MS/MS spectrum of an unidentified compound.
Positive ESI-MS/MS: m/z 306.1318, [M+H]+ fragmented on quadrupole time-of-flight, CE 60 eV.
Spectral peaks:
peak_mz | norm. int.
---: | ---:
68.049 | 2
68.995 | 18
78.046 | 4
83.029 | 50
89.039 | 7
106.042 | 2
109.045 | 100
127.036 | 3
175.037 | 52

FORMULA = C14H18F3NO3
SMILES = COC1CC(CO)N(Cc2cccc(OC(F)(F)F)c2)C1
